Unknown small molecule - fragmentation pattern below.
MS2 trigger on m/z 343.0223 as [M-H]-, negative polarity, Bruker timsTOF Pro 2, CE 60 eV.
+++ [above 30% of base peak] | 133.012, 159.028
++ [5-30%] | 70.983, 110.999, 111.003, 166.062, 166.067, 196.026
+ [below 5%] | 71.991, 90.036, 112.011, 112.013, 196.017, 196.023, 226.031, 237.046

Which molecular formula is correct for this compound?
C16H12N2O3S2
Output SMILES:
O=C(O)c1csc(CNC(=O)c2sccc2-c2ccccc2)n1
